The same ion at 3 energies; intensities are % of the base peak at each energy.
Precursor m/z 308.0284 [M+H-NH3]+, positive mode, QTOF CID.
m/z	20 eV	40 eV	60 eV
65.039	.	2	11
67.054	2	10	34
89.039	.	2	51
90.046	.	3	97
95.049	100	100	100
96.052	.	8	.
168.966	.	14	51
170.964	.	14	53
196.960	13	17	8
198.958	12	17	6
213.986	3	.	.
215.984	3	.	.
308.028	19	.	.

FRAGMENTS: 196.960 C8H6BrO+; 168.966 C7H6Br+; 95.049 C6H7O+; 90.046 C7H6+; 89.039 C7H5+; 67.054 C5H7+; 65.039 C5H5+
FORMULA: C14H17BrN2O2
NAME: 3-bromo-N-(2-carbamoylcyclopentyl)-5-methylbenzamide
SMILES: Cc1cc(Br)cc(C(=O)NC2CCCC2C(N)=O)c1
